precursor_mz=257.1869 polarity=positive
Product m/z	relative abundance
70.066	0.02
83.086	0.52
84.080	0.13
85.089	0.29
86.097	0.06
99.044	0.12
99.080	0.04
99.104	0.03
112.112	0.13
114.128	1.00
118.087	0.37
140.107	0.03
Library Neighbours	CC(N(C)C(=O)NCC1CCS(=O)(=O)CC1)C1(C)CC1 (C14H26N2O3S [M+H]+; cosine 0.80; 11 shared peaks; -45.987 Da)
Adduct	[M+H]+
Candidate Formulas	C13H24N2O3 (+3.6 ppm), C11H21FN6 (-6.0 ppm), C13H24F4 (-7.0 ppm)
Formula	C13H24N2O3
Rdbe	3
Smiles	CC1(C(C)N(C)C(=O)NCC2COCCO2)CC1
Instrument	Bruker timsTOF Pro 2
Collision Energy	40 eV
Ccs	160.8
